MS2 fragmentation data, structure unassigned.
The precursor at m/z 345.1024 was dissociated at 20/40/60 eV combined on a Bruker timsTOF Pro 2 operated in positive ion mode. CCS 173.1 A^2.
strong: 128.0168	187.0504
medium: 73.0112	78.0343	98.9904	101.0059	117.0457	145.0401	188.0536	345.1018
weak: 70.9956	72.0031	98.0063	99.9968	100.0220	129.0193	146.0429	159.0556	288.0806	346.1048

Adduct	[M+H]+
Neutral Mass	344.0943
Precursor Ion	C16H17N4O3S+
Fragments	187.0504 C10H7N2O2+; 145.0401 C8H5N2O+; 128.0168 C5H6NOS+; 98.9904 C4H3OS+; 78.0343 C5H4N+
Formula	C16H16N4O3S
Rdbe	11
Groups	amide, methoxy, pyridine
Smiles	C(=O)(c1c(-c2ccccn2)noc1C)N(C)Cc1csnc1OC
